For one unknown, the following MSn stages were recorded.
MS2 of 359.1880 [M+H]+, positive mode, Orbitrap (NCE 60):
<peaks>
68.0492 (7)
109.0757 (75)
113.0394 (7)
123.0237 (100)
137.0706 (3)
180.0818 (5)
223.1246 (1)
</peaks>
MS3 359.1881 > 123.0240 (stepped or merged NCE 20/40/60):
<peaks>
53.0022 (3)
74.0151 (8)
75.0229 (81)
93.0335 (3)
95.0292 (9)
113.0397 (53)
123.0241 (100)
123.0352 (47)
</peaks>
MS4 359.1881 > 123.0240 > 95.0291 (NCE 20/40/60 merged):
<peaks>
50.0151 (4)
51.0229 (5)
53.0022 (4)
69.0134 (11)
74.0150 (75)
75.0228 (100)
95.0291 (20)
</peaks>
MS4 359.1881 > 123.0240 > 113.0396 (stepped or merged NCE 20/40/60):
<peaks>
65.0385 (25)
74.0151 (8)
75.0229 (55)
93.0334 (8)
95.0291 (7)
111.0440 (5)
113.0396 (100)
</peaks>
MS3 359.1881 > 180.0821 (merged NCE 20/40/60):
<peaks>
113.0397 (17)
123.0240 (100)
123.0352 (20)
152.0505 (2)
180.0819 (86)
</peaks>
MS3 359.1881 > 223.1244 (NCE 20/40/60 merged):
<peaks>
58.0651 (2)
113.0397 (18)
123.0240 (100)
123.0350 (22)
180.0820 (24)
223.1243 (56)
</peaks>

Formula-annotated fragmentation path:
C19H24FN4O2+ -(C12H20N4O)-> C7H4FO+ -(CO)-> C6H4F+
C19H24FN4O2+ -(C9H13N3O)-> C10H11FNO+
C19H24FN4O2+ -(C7H8N2O)-> C12H16FN2O+
{"formula": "C19H23FN4O2", "smiles": "Cc1n[nH]c(C)c1CC(=O)N1CCCN(C(=O)c2ccc(F)cc2)CC1"}
